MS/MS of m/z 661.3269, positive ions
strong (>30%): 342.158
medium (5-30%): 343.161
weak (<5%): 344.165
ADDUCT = [2M+Na]+
FORMULA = C20H21N3O
FRAGMENTS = 342.158 C20H21N3NaO+
INSTRUMENT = Bruker timsTOF Pro 2
COLLISION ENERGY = 20/40/60 eV combined
CCS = 263.8
